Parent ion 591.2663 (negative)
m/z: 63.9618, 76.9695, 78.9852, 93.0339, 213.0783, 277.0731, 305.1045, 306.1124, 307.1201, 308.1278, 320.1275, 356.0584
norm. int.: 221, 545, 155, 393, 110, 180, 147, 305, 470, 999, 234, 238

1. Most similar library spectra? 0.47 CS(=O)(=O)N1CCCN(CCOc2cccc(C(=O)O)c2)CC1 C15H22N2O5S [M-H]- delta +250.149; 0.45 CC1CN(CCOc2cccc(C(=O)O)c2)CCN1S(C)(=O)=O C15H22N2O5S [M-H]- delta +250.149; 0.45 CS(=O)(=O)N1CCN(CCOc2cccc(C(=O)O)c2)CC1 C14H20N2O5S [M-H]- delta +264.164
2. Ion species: [M+Cl]-
3. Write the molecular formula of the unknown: C31H44N2O5S
4. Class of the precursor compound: Carbonyl compounds
5. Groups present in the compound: ketone; tertiary amine; aniline nitrogen; sulfonamide; benzene ring; furan
6. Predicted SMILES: CCCCc1oc2ccc(NS(C)(=O)=O)cc2c1C(=O)c1ccc(OCCCN(CCCC)CCCC)cc1
7. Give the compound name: Dronedarone
8. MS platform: Orbitrap ID-X
9. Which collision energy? 60% (normalized)
